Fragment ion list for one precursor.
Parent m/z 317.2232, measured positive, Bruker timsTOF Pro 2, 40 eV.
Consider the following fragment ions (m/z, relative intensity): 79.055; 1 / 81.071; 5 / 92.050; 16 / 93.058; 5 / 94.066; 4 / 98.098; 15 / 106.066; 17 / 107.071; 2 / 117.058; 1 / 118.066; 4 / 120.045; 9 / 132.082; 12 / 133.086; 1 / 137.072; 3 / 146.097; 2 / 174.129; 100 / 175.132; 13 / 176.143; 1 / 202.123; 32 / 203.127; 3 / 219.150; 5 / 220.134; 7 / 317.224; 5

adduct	[M+H]+
formula	C19H28N2O2
groups	amide; alcohol; pyridine
smiles	O=C(NC1CCCCC1O)C(c1cccnc1)C1CCCCC1
